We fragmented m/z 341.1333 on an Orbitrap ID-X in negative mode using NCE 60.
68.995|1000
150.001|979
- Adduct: [M-H]-
- State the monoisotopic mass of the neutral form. 342.1402
- Which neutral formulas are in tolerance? C19H22N2O2S (+1.1 ppm), C16H26ClF3S (+2.9 ppm), C14H23ClN6S (+3.6 ppm), C10H23ClN6O5 (-3.7 ppm); 31 CHNOPSFCl formulas within 5 ppm
- what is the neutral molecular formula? C19H22N2O2S
- Hydrogen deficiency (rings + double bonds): 10
- Elucidated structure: c1(NC(=O)CN2CCc3ccc(O)cc3CC2)cccc(SC)c1
